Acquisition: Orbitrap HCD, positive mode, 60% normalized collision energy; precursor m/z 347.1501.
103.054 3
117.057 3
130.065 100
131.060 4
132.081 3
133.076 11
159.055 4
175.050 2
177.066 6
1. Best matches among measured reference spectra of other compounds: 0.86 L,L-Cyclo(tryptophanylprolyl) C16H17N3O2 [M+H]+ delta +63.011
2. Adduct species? [M+H]+
3. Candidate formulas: C20H18N4O2 (-0.4 ppm), C17H22ClF3N2 (+1.3 ppm), C11H24ClFN4O5 (+2.6 ppm), C16H27Cl2F3 (-4.0 ppm), C9H21ClF2N8O2 (-4.6 ppm); 37 CHNOPSFCl formulas within 5 ppm
4. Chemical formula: C20H18N4O2
5. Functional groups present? amide, benzene ring, indole
6. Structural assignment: CNC(=O)c1cc2cc(NC(=O)Cc3c[nH]c4ccccc34)ccc2[nH]1
